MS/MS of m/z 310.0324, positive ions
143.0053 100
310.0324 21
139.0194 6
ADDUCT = [M+H]+
NEUTRAL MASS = 309.0251
CANDIDATE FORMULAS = C12H9ClFN5S (0.0 ppm), C8H14ClF2NO5S (+0.6 ppm), C10H5F2N7OS (+2.2 ppm); 37 CHNOPSFCl formulas within 5 ppm
FORMULA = C12H9ClFN5S
PRECURSOR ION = C12H10ClFN5S+
FRAGMENTS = 143.0053 C7H5ClF+
SMILES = c1(SCc2c(F)cccc2Cl)ncnc2c1nnn2C
INSTRUMENT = Orbitrap ID-X
COLLISION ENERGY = NCE 20%
